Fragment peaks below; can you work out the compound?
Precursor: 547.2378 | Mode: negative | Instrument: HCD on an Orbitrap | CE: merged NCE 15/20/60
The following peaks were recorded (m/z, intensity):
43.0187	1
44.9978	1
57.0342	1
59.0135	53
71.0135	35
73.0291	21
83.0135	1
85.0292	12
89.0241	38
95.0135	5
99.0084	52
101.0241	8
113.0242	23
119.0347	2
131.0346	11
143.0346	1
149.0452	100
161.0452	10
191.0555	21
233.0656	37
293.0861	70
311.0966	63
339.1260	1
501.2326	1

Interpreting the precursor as [M+HCOO]- gives M = 547.2378 - 44.9982, i.e. 502.2396 Da.
5 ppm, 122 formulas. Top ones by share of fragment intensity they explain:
C23H41F3O4S2 -0.5 ppm, 100%
C21H30N10O5 -0.9 ppm, 100%
C22H37F3O9 +1.3 ppm, 100%
C20H34N6O9 +1.7 ppm, 100%
C24H38O11 -3.6 ppm, 100%
Fragment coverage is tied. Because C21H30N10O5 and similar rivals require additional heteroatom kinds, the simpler C24H38O11 is chosen (-3.6 ppm; RDBE 6).
With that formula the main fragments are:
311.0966 C11H19O10-, loss of C14H20O3
293.0861 C11H17O9-, loss of C14H22O4
149.0452 C5H9O5-, loss of C20H30O8
99.0084 C4H3O3-, loss of C21H36O10
59.0135 C2H3O2-, loss of C23H36O11; acetate or sugar cross-ring ion
Matched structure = Salvionoside B, C24H38O11, C1C(=O)C=C(C)C(C=CC(C)OC2OC(CO)C(O)C(O)C2OC2OCC(O)(CO)C2O)C1(C)C
Which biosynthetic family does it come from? Terpenoids > Apocarotenoids
Which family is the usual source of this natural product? Fabaceae
